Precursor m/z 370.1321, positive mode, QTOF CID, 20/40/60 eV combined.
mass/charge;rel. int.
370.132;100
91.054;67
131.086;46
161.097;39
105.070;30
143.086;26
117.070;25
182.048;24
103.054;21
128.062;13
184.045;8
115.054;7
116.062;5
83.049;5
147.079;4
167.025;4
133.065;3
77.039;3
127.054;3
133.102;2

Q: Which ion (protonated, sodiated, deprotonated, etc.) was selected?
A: [M+H]+
Q: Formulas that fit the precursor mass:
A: C20H20ClN3O2 (+1.1 ppm), C11H21F5N3O3P (+2.0 ppm), C14H24FNO7S (-2.5 ppm), C12H21F2N5O4S (-9.2 ppm), C10H24ClN9S2 (-9.9 ppm); 93 CHNOPSFCl formulas within 10 ppm
Q: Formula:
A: C20H20ClN3O2
Q: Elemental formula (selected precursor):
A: C20H21ClN3O2+
Q: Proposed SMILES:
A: Cn1c(NC(=O)C2(c3ccccc3)CCOCC2)nc2cc(Cl)ccc21
Q: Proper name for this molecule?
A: N-(5-chloro-1-methyl-1H-1,3-benzodiazol-2-yl)-4-phenyloxane-4-carboxamide
